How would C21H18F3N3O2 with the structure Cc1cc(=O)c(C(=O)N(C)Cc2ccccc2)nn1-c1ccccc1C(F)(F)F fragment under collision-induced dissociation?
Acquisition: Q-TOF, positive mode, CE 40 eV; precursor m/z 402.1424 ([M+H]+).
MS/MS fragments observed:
INTENSE, 30-100% at m/z 91.055.
MODERATE, 5-30% at m/z 253.059.
FAINT, 0-5% at m/z 281.054 294.085.
